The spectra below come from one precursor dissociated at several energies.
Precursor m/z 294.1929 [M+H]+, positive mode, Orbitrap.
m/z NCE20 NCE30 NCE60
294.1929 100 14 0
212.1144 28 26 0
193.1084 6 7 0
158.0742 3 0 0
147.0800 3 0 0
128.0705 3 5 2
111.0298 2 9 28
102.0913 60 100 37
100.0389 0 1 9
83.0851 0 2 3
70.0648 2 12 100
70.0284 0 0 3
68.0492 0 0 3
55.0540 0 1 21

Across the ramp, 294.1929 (C14H24N5O2+) is the base peak at the low end and 70.0648 (C4H8N+) at the high end.
{"fragments": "212.1144 C8H14N5O2+, 111.0298 C3H3N4O+, 102.0913 C5H12NO+, 70.0648 C4H8N+, 55.0540 C4H7+", "formula": "C14H23N5O2", "smiles": "COC1CCN(C(=O)Nc2ncn(C3CCCCC3)n2)C1"}
